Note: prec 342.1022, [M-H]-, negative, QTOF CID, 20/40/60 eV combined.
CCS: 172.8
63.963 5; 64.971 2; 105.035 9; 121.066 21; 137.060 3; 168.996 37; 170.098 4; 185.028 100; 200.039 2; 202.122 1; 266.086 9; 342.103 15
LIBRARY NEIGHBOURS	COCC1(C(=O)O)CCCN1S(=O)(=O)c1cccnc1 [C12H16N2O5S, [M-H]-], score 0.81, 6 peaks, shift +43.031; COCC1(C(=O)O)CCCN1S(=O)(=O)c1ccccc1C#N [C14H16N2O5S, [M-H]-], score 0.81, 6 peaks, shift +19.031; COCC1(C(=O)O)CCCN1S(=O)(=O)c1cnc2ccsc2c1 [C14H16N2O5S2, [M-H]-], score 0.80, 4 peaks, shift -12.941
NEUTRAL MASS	343.1090
CANDIDATE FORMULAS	C15H21NO6S (+1.5 ppm), C16H22FNO2S2 (+5.5 ppm), C12H18F4N3O2P (+6.4 ppm), C9H19F2N7OS2 (+10.0 ppm); 70 CHNOPSFCl formulas within 10 ppm
FORMULA	C15H21NO6S
FRAGMENTS	266.086 C13H16NO3S-, 185.028 C8H9O3S-, 168.996 C7H5O3S-, 121.066 C8H9O-, 105.035 C7H5O-
SMILES	COCc1cccc(S(=O)(=O)N2CCCC2(COC)C(=O)O)c1
NAME	2-(methoxymethyl)-1-[3-(methoxymethyl)benzenesulfonyl]pyrrolidine-2-carboxylic acid
